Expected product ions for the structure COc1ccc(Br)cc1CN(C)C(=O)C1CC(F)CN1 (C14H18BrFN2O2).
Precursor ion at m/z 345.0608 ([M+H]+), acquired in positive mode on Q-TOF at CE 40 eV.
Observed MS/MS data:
large, > 30 %: 88.0563 [C4H7FN+],168.9651 [C7H6Br+],198.9757 [C8H8BrO+]
medium, 5–30 %: 68.0504 [C4H6N+],90.0466 [C7H6+],91.0547 [C7H7+],92.0626 [C7H8+],120.0577,170.9807 [C7H8Br+],196.9716
small, ≤ 5 %: 89.0388 [C7H5+],119.0498
Collision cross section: 172.9
